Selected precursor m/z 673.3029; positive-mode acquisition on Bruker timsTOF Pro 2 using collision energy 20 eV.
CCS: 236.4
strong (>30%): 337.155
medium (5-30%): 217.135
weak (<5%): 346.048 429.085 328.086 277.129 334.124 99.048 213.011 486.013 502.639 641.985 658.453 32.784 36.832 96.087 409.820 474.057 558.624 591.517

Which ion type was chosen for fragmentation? [2M+H]+
Computed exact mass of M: 336.1474
Chemical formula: C20H20N2O3
Label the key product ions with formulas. 337.155 C20H21N2O3+; 217.135 C13H17N2O+
Degrees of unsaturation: 12
Structure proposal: CN1C(=O)CCN(C(=O)c2ccccc2OC2CC2)c2ccccc21
Proper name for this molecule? 5-(2-cyclopropoxybenzoyl)-1-methyl-2,3,4,5-tetrahydro-1H-1,5-benzodiazepin-2-one
